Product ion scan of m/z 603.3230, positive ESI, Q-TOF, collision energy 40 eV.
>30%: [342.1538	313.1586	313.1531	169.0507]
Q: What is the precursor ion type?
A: [2M+Na]+
Q: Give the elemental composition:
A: C13H26N2O3S
